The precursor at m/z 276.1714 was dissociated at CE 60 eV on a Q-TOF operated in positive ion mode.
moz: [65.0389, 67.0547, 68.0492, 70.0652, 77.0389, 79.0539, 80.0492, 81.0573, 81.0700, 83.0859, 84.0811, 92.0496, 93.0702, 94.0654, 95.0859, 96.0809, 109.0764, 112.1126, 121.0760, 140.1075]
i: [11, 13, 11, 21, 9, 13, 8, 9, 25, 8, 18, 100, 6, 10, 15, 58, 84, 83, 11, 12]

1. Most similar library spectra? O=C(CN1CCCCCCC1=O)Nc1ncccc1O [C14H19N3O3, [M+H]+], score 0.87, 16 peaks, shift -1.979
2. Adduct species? [M+H]+
3. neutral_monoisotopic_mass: 275.1634
4. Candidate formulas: C15H21N3O2 (+2.7 ppm), C14H26ClNO2 (-3.9 ppm), C10H21F4N3O (+7.4 ppm), C8H18FN9O (+8.3 ppm), C12H25N3O2S (-9.5 ppm); 9 CHNOPSFCl formulas within 10 ppm
5. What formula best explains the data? C15H21N3O2
6. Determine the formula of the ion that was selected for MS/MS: C15H22N3O2+
7. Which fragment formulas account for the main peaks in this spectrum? 112.1126 C7H14N+, 109.0764 C6H9N2+, 96.0809 C6H10N+, 95.0859 C7H11+, 92.0496 C6H6N+, 84.0811 C5H10N+, 81.0700 C6H9+, 70.0652 C4H8N+
8. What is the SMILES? n1c(C)cccc1NC(=O)CN1CCCCCCC1=O
